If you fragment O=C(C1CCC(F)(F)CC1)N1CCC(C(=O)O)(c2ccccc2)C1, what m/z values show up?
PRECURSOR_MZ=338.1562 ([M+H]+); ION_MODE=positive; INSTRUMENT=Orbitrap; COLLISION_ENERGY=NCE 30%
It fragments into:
79.0541 3 C6H7+
99.0603 46 C6H8F+
146.0963 79 C10H12N+
192.1019 81 C11H14NO2+
272.1446 28 C17H19FNO+
318.1497 100 C18H21FNO3+
